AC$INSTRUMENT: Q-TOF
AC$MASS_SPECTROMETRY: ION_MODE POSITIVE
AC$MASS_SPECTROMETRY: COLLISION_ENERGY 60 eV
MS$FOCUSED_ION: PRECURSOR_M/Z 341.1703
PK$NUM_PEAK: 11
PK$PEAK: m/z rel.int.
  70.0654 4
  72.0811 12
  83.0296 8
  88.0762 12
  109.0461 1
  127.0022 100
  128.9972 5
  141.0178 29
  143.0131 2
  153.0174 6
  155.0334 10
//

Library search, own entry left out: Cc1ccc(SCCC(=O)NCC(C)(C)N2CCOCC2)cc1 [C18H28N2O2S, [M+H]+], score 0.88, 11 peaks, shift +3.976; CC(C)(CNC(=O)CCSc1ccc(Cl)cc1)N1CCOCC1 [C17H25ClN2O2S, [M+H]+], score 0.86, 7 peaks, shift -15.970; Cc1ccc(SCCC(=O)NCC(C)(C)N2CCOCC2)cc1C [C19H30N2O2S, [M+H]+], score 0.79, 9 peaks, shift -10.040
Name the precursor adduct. [M+H]+
Which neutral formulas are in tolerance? C17H25FN2O2S (+2.8 ppm), C13H25FN2O7 (-4.6 ppm), C15H29ClO6 (-6.6 ppm); 46 CHNOPSFCl formulas within 10 ppm
MolecularFormula: C17H25FN2O2S
Product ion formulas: 155.0334 C8H8FS+; 153.0174 C8H6FS+; 141.0178 C7H6FS+; 127.0022 C6H4FS+; 88.0762 C4H10NO+; 72.0811 C4H10N+; 70.0654 C4H8N+
Molecular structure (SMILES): CC(C)(CNC(=O)CCSc1ccc(F)cc1)N1CCOCC1
